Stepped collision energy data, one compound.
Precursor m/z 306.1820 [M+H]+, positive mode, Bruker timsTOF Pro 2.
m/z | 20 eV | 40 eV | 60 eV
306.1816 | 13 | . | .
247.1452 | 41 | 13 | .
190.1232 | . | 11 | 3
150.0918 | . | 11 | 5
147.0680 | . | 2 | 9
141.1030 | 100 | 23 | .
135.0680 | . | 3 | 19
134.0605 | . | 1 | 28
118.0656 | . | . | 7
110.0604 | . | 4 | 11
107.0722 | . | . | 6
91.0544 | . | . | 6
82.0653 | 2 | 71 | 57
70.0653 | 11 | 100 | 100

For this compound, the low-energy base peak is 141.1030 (C7H13N2O+) and the high-energy base peak is 70.0653 (C4H8N+).
Assigned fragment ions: 247.1452 C14H19N2O2+; 150.0918 C9H12NO+; 141.1030 C7H13N2O+; 135.0680 C8H9NO+; 134.0605 C8H8NO+; 110.0604 C6H8NO+; 82.0653 C5H8N+; 70.0653 C4H8N+. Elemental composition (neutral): C16H23N3O3. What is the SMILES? C(C(=O)Nc1cc(C)ccc1OC)N1CCCC1C(=O)NC.
